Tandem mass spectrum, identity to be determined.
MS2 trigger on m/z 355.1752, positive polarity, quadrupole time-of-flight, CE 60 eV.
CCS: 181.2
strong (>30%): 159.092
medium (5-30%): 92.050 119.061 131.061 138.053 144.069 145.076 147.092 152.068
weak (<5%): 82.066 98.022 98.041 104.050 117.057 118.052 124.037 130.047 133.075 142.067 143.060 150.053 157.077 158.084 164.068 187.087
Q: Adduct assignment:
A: [M+H]+
Q: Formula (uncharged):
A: C17H21F3N4O
Q: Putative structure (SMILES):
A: CCc1nc2ccccc2n1CC(=O)N1CC(N)CCC1C(F)(F)F
